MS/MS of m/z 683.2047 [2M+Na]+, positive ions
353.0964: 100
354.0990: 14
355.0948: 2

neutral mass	330.1072
formula	C14H22N2O3S2
precursor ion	C28H44N4NaO6S4+
instrument	Bruker timsTOF Pro 2
collision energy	40 eV
ccs	257.4
